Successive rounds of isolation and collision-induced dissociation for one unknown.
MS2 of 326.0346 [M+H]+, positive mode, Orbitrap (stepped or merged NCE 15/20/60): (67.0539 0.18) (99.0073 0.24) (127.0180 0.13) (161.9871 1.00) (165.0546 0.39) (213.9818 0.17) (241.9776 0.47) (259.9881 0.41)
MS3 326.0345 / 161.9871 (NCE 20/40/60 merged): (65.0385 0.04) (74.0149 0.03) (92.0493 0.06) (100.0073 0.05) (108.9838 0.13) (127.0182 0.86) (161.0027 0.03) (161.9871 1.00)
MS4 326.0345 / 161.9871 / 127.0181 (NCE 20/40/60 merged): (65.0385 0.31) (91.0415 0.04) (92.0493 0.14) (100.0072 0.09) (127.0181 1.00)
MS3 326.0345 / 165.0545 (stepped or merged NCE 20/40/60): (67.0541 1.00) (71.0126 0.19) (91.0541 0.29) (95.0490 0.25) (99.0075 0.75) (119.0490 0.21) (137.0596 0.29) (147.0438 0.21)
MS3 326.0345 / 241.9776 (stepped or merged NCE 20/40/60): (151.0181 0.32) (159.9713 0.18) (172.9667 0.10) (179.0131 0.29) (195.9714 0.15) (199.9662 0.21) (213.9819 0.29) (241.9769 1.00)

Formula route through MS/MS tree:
C15H14Cl2NO3+, minus C9H8O3 gives C6H6Cl2N+, minus Cl gives C6H6ClN+
C15H14Cl2NO3+, minus C6H5Cl2N gives C9H9O3+
C15H14Cl2NO3+, minus C5H8O gives C10H6Cl2NO2+
1. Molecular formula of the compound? C15H13Cl2NO3
2. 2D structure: O=C(O)C1C2C=CC(C2)C1C(=O)Nc1ccc(Cl)c(Cl)c1
